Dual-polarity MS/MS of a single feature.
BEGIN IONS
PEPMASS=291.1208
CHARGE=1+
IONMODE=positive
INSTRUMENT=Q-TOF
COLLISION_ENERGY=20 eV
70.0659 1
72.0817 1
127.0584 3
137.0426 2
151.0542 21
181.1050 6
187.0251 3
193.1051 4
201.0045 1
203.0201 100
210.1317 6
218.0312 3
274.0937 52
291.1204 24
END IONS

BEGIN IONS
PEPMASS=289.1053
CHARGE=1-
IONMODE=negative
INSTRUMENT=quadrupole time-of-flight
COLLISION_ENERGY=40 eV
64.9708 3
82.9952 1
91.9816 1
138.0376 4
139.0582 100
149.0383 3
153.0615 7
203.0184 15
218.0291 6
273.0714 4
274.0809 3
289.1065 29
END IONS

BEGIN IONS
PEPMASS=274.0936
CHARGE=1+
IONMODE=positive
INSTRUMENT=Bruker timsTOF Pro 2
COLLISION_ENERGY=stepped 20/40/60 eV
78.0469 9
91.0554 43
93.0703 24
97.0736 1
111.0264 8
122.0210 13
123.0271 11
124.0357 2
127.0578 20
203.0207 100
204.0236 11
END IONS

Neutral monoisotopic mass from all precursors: 290.1135 from 291.1208 as [M+H]+, 290.1126 from 289.1053 as [M-H]-, 290.1129 from 274.0936 as [M+H-NH3]+.
Question: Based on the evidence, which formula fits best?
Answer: C12H22N2O2S2
Question: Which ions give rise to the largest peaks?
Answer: from the [M-H]- precursor, 273.0714 C11H17N2O2S2-; 139.0582 C8H11S-
Question: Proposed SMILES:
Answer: CC(C)(N)CNS(=O)(=O)c1ccc(C(C)(C)C)s1
